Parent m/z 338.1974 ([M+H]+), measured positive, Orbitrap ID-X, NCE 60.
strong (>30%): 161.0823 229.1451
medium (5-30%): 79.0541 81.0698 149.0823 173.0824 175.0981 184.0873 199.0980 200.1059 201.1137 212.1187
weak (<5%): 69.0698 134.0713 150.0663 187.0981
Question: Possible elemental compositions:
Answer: C11H24F5N5O (+0.1 ppm), C19H23N5O (-0.4 ppm), C16H24FN5O2 (-3.8 ppm), C16H29F2NO2S (+4.2 ppm); 11 CHNOPSFCl formulas within 5 ppm
Question: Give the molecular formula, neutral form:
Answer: C19H23N5O
Question: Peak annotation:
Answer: 229.1451 C13H17N4+; 201.1137 C11H13N4+; 161.0823 C8H9N4+; 149.0823 C7H9N4+; 81.0698 C6H9+
Question: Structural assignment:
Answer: Cc1cc2c(N3CCC(COc4ccncc4C)CC3)nccn2n1
